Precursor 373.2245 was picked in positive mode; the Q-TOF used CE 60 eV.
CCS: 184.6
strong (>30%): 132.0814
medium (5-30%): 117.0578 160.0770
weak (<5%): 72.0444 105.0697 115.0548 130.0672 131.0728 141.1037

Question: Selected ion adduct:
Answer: [M+H]+
Question: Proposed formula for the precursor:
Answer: C20H29N4O3+
Question: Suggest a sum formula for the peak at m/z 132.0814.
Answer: C9H10N+
Question: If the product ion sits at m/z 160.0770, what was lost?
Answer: C10H19N3O2
Question: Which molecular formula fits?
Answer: C20H28N4O3
Question: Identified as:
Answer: N,N,3,3-tetramethyl-4-[2-(2-oxo-1,2,3,4-tetrahydroquinolin-1-yl)acetyl]piperazine-1-carboxamide
Question: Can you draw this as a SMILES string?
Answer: CN(C)C(=O)N1CCN(C(=O)CN2C(=O)CCc3ccccc32)C(C)(C)C1
